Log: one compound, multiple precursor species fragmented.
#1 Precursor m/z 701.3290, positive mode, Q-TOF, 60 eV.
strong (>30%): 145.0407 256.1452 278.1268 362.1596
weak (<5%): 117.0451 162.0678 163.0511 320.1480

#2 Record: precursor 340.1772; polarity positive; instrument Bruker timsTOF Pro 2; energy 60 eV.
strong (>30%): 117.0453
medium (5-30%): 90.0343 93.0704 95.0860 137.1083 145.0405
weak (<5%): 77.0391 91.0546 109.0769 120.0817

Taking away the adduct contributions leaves 339.1699 from 701.3290 as [2M+Na]+, 339.1699 from 340.1772 as [M+H]+.
Based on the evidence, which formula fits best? C18H21N5O2. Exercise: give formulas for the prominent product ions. from the [M+H]+ precursor, 145.0405 C8H5N2O+; 137.1083 C8H13N2+; 117.0453 C7H5N2+; 95.0860 C7H11+; 93.0704 C7H9+. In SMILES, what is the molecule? Cc1nc(C2(NC(=O)c3cc4cccn4cn3)CCCCCC2)no1.
